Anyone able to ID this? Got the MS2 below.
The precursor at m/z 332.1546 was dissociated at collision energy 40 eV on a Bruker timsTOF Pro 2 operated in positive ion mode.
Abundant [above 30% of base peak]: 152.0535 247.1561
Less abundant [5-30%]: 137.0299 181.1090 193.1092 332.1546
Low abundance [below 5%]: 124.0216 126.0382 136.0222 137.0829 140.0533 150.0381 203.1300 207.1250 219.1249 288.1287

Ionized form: [M+H]+
Monoisotopic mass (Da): 331.1467
Ion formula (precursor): C16H22N5OS+
Key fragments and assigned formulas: 247.1561 C13H19N4O+; 181.1090 C8H13N4O+; 152.0535 C8H10NS+
How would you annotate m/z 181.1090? C8H13N4O+
m/z 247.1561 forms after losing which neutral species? C3H3NS
Composition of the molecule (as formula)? C16H21N5OS
Q: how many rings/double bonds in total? 9
Structural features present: piperidine, morpholine, thiazole, pyrimidine
Any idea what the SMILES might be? c1nc(N2CCOCC2)cc(N2CCCC(c3nccs3)C2)n1
